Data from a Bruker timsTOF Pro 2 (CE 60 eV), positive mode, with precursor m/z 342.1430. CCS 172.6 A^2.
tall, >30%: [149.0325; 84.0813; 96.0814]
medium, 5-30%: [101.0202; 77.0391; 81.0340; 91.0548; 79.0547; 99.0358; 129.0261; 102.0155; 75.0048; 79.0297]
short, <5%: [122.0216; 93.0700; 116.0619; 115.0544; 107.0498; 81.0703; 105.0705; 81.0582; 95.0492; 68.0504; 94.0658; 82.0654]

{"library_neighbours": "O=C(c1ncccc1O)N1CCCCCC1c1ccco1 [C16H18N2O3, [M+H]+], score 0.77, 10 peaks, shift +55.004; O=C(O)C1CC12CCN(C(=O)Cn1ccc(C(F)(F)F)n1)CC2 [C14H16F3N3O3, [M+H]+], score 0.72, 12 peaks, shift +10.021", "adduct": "[M+H]+", "neutral_mass": "341.1351", "candidate_formulas": "C19H20FN3S (-1.4 ppm), C16H18F3N3O2 (+1.8 ppm), C14H23F3NO3P (-3.1 ppm); 56 CHNOPSFCl formulas within 10 ppm", "formula": "C16H18F3N3O2", "precursor_ion": "C16H19F3N3O2+", "fragments": "149.0325 C5H4F3N2+, 96.0814 C6H10N+, 84.0813 C5H10N+", "name": "1-[2-(furan-2-yl)azepan-1-yl]-2-[3-(trifluoromethyl)-1H-pyrazol-1-yl]ethan-1-one", "smiles": "O=C(Cn1ccc(C(F)(F)F)n1)N1CCCCCC1c1ccco1"}
